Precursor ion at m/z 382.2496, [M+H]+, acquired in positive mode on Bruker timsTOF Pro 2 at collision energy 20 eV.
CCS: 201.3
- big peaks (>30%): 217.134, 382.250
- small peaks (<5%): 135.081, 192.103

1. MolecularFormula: C23H31N3O2
2. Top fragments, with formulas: 217.134 C13H17N2O+
3. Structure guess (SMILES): CCN1CCN(c2ccc(C(=O)N(C)CCc3ccccc3OC)cc2)CC1
